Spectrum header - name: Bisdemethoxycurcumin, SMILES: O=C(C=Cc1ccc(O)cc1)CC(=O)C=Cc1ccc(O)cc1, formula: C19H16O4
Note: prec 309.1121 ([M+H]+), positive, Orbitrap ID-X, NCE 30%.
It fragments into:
147.0440:100 225.0916:25 131.0490:9 121.0646:4 107.0490:4 189.0549:3 119.0490:3
